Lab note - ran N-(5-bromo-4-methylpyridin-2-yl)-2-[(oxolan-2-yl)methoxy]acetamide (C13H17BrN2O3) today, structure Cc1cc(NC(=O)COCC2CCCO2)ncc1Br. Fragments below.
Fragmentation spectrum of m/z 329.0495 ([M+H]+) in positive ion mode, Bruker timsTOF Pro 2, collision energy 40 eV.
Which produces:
30-100%: m/z 85.0651 [C5H9O+]	198.9873 [C7H8BrN2+]	226.9824 [C8H8BrN2O+]
5-30%: m/z 67.0544 [C5H7+]	169.9609 [C6H5BrN+]
CCS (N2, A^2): 163.0
